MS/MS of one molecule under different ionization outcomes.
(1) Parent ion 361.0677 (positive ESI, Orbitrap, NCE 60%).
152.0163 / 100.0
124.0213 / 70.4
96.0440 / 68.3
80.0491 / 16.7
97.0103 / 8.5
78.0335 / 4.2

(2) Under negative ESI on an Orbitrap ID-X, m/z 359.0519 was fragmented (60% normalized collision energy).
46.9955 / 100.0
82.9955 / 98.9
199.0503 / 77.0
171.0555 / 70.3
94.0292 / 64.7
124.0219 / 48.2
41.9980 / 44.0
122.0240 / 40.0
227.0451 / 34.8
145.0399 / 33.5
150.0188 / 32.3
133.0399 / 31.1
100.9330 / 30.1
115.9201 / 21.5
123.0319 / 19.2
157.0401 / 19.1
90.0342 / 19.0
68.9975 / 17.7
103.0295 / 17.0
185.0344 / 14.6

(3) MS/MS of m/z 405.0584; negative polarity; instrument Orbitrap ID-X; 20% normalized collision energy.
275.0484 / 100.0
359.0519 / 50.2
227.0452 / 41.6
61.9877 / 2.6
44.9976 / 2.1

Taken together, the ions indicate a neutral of 360.0604 from 361.0677 as [M+H]+; 360.0592 from 359.0519 as [M-H]-; 360.0602 from 405.0584 as [M+HCOO]-.
- Give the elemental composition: C17H16N2O3S2
- Annotated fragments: from the [M+HCOO]- precursor, 359.0519 C17H15N2O3S2-; 275.0484 C13H11N2O3S-; 227.0452 C12H7N2O3-
- SMILES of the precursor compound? CSc1ncccc1C(=O)NCC(O)(c1ccoc1)c1cccs1
- Known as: N-[2-(furan-3-yl)-2-hydroxy-2-(thiophen-2-yl)ethyl]-2-(methylsulfanyl)pyridine-3-carboxamide
